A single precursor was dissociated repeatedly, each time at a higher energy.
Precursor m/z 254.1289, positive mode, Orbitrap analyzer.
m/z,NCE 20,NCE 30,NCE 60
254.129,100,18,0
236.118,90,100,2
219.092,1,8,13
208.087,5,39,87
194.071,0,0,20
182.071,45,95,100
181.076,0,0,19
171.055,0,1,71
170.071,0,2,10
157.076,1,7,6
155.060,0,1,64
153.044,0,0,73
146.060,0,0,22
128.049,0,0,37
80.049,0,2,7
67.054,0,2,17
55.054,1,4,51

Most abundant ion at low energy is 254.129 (C15H16N3O+); at high energy it is 182.071 (C11H8N3+).
{"adduct": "[M+H]+", "fragments": "236.118 C15H14N3+, 219.092 C15H11N2+, 208.087 C13H10N3+, 194.071 C12H8N3+, 182.071 C11H8N3+, 181.076 C12H9N2+, 155.060 C10H7N2+, 153.044 C10H5N2+", "formula": "C15H15N3O", "smiles": "N#Cc1cc2ccccc2nc1N1CCC(O)CC1"}
